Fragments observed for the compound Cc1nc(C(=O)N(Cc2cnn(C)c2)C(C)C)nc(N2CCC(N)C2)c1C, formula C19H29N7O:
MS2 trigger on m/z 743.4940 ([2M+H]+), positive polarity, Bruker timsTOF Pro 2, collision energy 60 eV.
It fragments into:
- ABUNDANT, above 30% of base peak: 95.0610 [C5H7N2+] / 276.1821 [C14H22N5O+] / 372.2531 [C19H30N7O+]
- LESS ABUNDANT, 5-30%: 209.1394 / 233.1406 [C12H17N4O+]
CCS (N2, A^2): 268.6
